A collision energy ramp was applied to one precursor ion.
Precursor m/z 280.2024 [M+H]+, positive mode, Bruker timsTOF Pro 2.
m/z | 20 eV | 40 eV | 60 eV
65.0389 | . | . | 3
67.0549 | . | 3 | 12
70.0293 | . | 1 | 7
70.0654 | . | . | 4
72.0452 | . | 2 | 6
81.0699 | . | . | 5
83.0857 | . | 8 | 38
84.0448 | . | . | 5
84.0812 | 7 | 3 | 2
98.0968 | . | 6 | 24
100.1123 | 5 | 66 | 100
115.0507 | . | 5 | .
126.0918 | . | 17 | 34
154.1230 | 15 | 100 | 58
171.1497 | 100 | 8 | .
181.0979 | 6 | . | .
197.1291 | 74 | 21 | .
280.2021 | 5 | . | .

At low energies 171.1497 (C9H19N2O+) dominates the spectrum; 100.1123 (C6H14N+) does so at high energies.
- Molecular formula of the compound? C15H25N3O2
- Annotation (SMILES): CC1CCCCN1C(=O)CCNC(=O)NC1CC=CC1
- Name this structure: 3-(cyclopent-3-en-1-yl)-1-[3-(2-methylpiperidin-1-yl)-3-oxopropyl]urea
